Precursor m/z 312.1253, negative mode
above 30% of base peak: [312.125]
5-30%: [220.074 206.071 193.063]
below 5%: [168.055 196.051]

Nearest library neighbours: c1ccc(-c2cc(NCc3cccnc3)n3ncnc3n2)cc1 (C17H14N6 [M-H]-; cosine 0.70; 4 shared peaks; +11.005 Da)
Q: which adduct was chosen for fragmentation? [M-H]-
What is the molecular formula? C19H15N5
Give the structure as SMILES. Cc1cc(NCc2ccccn2)n2c(nc3ccccc32)c1C#N
Instrument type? Orbitrap ID-X
Energy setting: merged NCE 20/45/60
